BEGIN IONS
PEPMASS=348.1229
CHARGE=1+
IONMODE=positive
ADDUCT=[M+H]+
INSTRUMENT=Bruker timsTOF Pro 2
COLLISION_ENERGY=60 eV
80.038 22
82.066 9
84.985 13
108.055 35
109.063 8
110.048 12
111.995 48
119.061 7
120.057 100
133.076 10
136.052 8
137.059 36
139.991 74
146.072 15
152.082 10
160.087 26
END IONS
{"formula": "C16H18ClN5O2", "smiles": "COC1CC(CNC(=O)c2ccncc2Cl)N(c2ccncn2)C1"}
